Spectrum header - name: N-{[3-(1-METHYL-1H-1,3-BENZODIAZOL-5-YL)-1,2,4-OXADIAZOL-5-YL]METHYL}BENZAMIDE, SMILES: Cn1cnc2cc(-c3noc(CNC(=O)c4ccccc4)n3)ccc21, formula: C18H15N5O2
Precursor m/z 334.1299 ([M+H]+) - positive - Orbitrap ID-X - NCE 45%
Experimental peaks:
{105.0334, 23},{158.0712, 100},{173.0823, 8},{174.0663, 4},{334.1303, 8}
